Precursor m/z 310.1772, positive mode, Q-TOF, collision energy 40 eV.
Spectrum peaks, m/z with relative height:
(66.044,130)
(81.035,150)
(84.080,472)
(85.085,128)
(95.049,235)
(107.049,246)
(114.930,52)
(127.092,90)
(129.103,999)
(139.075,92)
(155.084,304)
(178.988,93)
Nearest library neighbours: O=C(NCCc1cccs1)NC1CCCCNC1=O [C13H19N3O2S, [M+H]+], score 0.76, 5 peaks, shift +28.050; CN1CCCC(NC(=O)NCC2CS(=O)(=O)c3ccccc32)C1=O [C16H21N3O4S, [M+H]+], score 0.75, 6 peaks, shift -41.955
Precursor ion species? [M+H]+
Best-fit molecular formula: C15H23N3O4
Main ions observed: 139.075 C8H11O2+, 129.103 C6H13N2O+, 107.049 C7H7O+, 95.049 C6H7O+, 84.080 C5H10N+, 81.035 C5H5O+
Best-matching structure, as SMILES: COCCC(NC(=O)NC1CCCCNC1=O)c1ccco1
